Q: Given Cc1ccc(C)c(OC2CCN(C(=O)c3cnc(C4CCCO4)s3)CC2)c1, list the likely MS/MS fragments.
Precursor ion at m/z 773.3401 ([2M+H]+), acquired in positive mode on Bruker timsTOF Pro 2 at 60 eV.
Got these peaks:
x=154.0317 y=14 [C7H8NOS+]
x=182.0286 y=20 [C8H8NO2S+]
x=265.0973 y=44
x=387.1736 y=100 [C21H27N2O3S+]
CCS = 278.6
